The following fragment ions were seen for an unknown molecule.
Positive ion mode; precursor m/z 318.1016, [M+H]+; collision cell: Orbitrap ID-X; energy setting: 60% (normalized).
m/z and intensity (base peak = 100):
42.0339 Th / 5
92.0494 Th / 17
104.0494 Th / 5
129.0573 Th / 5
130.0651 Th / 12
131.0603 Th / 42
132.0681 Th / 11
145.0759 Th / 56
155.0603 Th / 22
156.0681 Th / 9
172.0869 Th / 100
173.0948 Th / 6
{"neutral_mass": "317.0946", "precursor_ion": "C14H16N5O2S+", "fragments": "173.0948 C10H11N3+; 172.0869 C10H10N3+; 156.0681 C10H8N2+; 155.0603 C10H7N2+; 145.0759 C9H9N2+", "formula": "C14H15N5O2S", "rdbe": "10", "groups": "aniline nitrogen, sulfonamide, benzene ring, pyrazole", "smiles": "Cc1cc(NS(=O)(=O)c2cnn(C)c2)n(-c2ccccc2)n1"}
